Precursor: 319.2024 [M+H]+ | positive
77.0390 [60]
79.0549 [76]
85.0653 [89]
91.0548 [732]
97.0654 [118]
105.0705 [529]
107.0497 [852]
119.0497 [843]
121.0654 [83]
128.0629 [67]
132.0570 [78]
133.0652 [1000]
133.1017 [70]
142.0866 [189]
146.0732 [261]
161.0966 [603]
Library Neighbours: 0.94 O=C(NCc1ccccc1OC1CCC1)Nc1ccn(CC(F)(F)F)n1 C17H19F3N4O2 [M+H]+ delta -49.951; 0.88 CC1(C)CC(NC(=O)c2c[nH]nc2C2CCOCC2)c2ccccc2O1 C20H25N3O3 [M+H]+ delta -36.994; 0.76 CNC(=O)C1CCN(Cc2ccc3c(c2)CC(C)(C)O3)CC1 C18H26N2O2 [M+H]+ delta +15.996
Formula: C18H26N2O3
Fragments: 133.0652 C9H9O+; 119.0497 C8H7O+; 107.0497 C7H7O+
Smiles: N(Cc1ccccc1OC1CCC1)C(=O)C1(CN)CCOCC1
Name: 4-(aminomethyl)-N-[(2-cyclobutoxyphenyl)methyl]oxane-4-carboxamide
Instrument: Bruker timsTOF Pro 2
Collision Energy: 40 eV
Ccs: 178.9
